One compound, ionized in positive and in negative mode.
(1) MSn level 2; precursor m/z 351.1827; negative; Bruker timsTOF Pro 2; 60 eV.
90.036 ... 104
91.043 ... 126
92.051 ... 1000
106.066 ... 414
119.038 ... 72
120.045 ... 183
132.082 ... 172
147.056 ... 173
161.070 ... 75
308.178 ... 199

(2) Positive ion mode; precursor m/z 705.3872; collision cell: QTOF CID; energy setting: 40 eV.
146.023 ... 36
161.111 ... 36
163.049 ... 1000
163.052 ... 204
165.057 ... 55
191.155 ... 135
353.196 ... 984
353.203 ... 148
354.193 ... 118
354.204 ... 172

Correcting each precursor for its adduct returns 352.1900 from 351.1827 as [M-H]-, 352.1900 from 705.3872 as [2M+H]+.
Q: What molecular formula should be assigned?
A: C20H24N4O2
Q: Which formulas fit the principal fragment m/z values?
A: from the [2M+H]+ precursor, 353.196 C20H25N4O2+; 191.155 C12H19N2+; 163.049 C8H7N2O2+; 146.023 C8H4NO2+
Q: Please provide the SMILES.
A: C(N)(=O)Nc1ccc(C(=O)N2CCN(c3cccc(C)c3)C(C)C2)cc1
